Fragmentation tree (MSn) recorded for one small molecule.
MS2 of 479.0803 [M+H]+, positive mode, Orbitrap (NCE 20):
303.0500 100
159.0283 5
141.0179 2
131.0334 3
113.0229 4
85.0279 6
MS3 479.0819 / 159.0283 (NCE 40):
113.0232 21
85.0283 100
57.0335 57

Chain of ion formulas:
C21H19O13+, minus C15H12O8 gives C6H7O5+
1. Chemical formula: C21H18O13
2. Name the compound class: Phenylpropanoids and polyketides > Flavonoids > Flavonoid glycosides
3. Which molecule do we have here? quercetin 3-O-glucuronide
4. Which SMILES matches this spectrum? O=C(O)C1OC(Oc2c(-c3ccc(O)c(O)c3)oc3cc(O)cc(O)c3c2=O)C(O)C(O)C1O
5. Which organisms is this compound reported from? Vitis vinifera, Betula pendula, among others
